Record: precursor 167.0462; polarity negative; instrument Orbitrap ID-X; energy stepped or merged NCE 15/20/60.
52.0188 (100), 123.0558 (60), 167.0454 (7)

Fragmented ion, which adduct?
[M-H]-
What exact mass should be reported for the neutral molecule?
168.0535
Formula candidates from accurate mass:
C7H8N2O3 (-0.1 ppm), C5H10F2N2S (+1.2 ppm)
Provide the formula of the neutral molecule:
C7H8N2O3
In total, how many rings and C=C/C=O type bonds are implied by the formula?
5
Contained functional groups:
carboxylic acid
Assigned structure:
CCn1nc(C(=O)O)ccc1=O
